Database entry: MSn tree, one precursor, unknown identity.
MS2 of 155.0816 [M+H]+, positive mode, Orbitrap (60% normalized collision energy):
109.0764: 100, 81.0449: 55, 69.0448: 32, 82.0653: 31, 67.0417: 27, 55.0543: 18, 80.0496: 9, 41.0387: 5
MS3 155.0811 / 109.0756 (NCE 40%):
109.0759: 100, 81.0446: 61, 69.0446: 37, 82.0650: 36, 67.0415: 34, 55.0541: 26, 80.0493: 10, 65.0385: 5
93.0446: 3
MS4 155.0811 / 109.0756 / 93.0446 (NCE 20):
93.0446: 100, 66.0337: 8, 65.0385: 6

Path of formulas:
C7H11N2O2+, minus CH2O2 gives C6H9N2+, minus CH4 gives C5H5N2+
{"formula": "C7H10N2O2", "smiles": "CC(C)(C(=O)O)c1cnc[nH]1"}
